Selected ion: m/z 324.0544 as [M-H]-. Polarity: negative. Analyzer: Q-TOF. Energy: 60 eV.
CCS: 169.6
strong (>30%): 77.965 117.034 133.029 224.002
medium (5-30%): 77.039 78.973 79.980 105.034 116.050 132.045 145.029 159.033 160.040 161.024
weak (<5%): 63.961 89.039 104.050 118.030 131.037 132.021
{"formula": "C14H15NO6S", "smiles": "O=C(O)CC(C)(C)NS(=O)(=O)c1ccc2oc(=O)ccc2c1"}
